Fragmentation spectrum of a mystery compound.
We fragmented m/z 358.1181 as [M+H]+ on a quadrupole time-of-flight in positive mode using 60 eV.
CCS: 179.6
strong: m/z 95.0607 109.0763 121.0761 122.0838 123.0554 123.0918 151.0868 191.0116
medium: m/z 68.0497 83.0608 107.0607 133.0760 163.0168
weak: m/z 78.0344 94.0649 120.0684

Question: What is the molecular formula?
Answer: C16H15F4N3O2
Question: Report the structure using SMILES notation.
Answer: Cc1c[nH]c(C2(NC(=O)c3cccc(C(F)(F)F)c3F)CCOC2)n1
